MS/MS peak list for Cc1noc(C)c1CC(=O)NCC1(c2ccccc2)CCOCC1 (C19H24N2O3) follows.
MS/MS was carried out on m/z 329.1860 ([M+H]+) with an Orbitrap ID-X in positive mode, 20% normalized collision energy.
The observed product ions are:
Masse 105.0697, Int. 5 [C8H9+]
Masse 129.0696, Int. 17 [C10H9+]
Masse 131.0854, Int. 4 [C10H11+]
Masse 138.0549, Int. 11 [C7H8NO2+]
Masse 155.0814, Int. 42 [C7H11N2O2+]
Masse 157.1010, Int. 17 [C12H13+]
Masse 175.1121, Int. 4 [C12H15O+]
Masse 192.1384, Int. 5 [C12H18NO+]
Masse 193.1332, Int. 6 [C11H17N2O+]
Masse 329.1860, Int. 100 [C19H25N2O3+]
